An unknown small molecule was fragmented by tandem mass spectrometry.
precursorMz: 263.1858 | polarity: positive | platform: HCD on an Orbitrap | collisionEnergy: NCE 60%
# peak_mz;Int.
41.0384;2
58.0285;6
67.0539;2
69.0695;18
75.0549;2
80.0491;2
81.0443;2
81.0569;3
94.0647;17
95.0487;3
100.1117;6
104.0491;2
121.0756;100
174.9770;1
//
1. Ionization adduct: [M+H]+
2. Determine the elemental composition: C14H22N4O
3. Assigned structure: CN(C(=O)NC1CCc2cn[nH]c2C1)C1CCCC1
